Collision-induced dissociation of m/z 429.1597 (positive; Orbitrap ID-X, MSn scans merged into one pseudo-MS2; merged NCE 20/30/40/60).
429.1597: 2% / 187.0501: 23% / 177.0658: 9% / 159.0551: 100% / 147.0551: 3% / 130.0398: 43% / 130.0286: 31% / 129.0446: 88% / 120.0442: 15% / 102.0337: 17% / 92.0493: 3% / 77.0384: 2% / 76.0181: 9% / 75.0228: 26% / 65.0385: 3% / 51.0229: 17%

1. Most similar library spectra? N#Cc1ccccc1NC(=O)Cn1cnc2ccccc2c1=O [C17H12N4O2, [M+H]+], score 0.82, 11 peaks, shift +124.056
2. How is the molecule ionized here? [M+H]+
3. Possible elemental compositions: C21H21F5N2O2 (+0.2 ppm), C21H24N4O4S (+1.4 ppm), C11H28ClF2N6O5P (+2.1 ppm); 105 CHNOPSFCl formulas within 5 ppm
4. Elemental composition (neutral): C21H24N4O4S
5. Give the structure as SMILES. CCCCN(C)S(=O)(=O)c1ccc(NC(=O)Cn2cnc3ccccc3c2=O)cc1
6. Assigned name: N-{4-[butyl(methyl)sulfamoyl]phenyl}-2-(4-oxoquinazolin-3(4H)-yl)acetamide
